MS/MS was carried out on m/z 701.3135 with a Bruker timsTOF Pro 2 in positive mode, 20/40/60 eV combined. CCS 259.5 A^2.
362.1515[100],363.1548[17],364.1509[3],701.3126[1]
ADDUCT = [2M+Na]+
FORMULA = C16H25N3O3S
